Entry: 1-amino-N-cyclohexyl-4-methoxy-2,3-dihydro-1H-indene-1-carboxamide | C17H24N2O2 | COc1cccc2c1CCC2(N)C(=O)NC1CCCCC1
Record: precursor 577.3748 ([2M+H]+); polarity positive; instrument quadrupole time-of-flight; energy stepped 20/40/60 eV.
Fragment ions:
ProductMz | 98.0978 | 145.0658 | 147.0813 | 162.0923 | 173.0598 | 190.0872 | 244.1705 | 272.1648 | 289.1915
Rel. Int. | 37 | 35 | 87 | 34 | 43 | 115 | 141 | 999 | 378
label | C6H12N+ | C10H9O+ | C10H11O+ | C10H12NO+ | C11H9O2+ | C11H12NO2+ | C16H22NO+ | C17H22NO2+ | C17H25N2O2+
CCS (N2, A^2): 246.3
